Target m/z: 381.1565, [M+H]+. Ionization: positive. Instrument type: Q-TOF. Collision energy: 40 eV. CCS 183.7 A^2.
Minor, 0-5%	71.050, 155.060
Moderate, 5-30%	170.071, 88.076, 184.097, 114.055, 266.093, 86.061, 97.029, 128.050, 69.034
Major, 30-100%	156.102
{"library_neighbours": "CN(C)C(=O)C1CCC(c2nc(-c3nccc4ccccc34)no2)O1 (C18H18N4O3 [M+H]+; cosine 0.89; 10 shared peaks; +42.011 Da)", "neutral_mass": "380.1485", "formula": "C20H20N4O4", "smiles": "O=C(C1CCC(c2nc(-c3nccc4ccccc34)no2)O1)N1CCOCC1"}
